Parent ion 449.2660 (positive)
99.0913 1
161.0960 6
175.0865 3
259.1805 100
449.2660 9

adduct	[M+H]+
formula	C25H32N6O2
fragments	259.1805 C16H23N2O+; 161.0960 C11H13O+
smiles	CCOc1ccc(-n2nnnc2CN2CCN(C(=O)c3ccc(C(C)(C)C)cc3)CC2)cc1
instrument	Orbitrap ID-X
collision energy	15% (normalized)
